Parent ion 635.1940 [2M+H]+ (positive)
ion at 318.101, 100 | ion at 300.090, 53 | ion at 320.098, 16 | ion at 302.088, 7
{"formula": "C16H16ClN3O2", "precursor_ion": "C32H33Cl2N6O4+", "rdbe": "10", "smiles": "c1ccc2nc(C(=O)NCC3CCCC(=O)N3)c(Cl)cc2c1", "instrument": "Bruker timsTOF Pro 2", "collision_energy": "20 eV", "ccs": "233.3"}
